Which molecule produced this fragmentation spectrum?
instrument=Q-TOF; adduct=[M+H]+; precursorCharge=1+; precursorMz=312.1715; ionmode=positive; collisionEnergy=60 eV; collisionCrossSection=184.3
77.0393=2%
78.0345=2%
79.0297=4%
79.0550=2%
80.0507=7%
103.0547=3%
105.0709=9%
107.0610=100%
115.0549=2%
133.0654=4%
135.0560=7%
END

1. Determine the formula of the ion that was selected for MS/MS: C18H22N3O2+
2. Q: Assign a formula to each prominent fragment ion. 135.0560 C7H7N2O+; 107.0610 C6H7N2+; 105.0709 C8H9+
3. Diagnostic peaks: 77.0393 = phenyl
4. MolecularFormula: C18H21N3O2
5. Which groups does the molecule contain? amide, benzene ring, pyrimidine
6. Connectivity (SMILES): CCOc1ccc(C2CC2NC(=O)CCc2ncccn2)cc1
